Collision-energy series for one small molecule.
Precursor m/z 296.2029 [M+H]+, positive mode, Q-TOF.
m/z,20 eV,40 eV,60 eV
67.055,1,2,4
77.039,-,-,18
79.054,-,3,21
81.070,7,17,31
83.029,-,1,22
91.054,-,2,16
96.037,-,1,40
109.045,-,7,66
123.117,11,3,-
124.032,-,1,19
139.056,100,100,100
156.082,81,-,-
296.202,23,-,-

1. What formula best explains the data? C17H26FNO2
2. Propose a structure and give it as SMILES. COc1cccc(CNC(C)(CO)C2CCCCC2)c1F
3. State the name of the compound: 2-cyclohexyl-2-{[(2-fluoro-3-methoxyphenyl)methyl]amino}propan-1-ol
